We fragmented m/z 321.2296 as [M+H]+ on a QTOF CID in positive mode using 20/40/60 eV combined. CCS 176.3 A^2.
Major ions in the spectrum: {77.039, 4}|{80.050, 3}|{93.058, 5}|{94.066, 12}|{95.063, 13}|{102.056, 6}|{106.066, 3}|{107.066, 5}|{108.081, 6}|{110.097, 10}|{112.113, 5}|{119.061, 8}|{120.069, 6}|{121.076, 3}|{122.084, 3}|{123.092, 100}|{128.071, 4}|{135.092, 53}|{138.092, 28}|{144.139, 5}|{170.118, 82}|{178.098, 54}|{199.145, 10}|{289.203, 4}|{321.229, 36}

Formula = C17H28N4O2
Smiles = C1C(COC)CCCCN1C(=O)NCc1c(C2CC2)cnn1C
